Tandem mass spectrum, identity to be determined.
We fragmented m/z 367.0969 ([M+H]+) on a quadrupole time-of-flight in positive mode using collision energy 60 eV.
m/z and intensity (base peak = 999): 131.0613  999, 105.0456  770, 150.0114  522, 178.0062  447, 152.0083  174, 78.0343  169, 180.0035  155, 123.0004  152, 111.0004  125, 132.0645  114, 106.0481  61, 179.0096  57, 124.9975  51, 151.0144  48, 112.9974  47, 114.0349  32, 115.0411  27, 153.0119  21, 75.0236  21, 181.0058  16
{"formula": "C19H15ClN4O2", "smiles": "Cc1onc(-c2ccccc2Cl)c1C(=O)NCc1cn2ccccc2n1"}
